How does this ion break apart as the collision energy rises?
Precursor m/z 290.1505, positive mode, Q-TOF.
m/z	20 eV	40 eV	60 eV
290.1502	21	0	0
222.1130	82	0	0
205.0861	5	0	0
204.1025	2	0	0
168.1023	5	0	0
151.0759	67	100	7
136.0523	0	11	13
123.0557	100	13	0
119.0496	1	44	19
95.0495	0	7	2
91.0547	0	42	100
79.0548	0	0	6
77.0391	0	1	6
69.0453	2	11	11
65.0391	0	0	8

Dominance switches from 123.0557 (C6H7N2O+) to 91.0547 (C7H7+) across the collision energy range.
Q: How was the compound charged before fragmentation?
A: [M+H]+
Q: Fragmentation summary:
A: 222.1130 C12H16NO3+; 151.0759 C9H11O2+; 136.0523 C6H6N3O+; 123.0557 C6H7N2O+; 119.0496 C8H7O+; 91.0547 C7H7+; 69.0453 C3H5N2+
Q: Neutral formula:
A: C15H19N3O3
Q: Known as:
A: N-[2-(4-hydroxy-3-methoxyphenyl)ethyl]-3-(1H-pyrazol-1-yl)propanamide
Q: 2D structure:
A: COc1cc(CCNC(=O)CCn2cccn2)ccc1O
